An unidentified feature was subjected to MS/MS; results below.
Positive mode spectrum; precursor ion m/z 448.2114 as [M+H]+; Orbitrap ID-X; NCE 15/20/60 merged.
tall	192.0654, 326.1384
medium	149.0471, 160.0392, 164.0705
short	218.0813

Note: [M+H]+ assumed; M = 448.2114 - 1.0073 = 447.2041 Da.
There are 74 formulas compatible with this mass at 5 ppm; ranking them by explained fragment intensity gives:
C17H27F2N7O5 -0.1 ppm, 100%
C22H30ClN5O3 +0.9 ppm, 100%
C27H29NO5 -1.0 ppm, 100%
C21H30N5O4P +1.3 ppm, 100%
C20H26FN7O4 +2.4 ppm, 100%
Fragment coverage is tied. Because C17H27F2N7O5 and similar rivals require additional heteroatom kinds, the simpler C27H29NO5 is chosen (-1.0 ppm; RDBE 14).
Interpreting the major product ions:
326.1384 C19H20NO4+, loss of C8H10O
192.0654 C10H10NO3+, loss of C17H20O2
164.0705 C9H10NO2+, loss of C18H20O3
160.0392 C9H6NO2+, loss of C18H24O3
149.0471 C8H7NO2+, loss of C19H23O3
Putative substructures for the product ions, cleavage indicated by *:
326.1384 *C1C(C(=O)OC)=C(C)NC2=C1C(=O)CC(c1ccc(OC)cc1)C2
With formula C27H29NO5, the structure that explains the spectrum is CCOc1ccc(C2C(C(=O)OC)=C(C)NC3=C2C(=O)CC(c2ccc(OC)cc2)C3)cc1.
